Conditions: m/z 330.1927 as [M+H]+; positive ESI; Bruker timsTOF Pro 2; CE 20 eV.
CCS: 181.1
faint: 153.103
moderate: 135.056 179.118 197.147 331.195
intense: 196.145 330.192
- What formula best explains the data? C17H23N5O2
- Write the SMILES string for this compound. CCc1nnc(C2CCCN(C(=O)c3n[nH]c4c3CCC4)C2C)o1
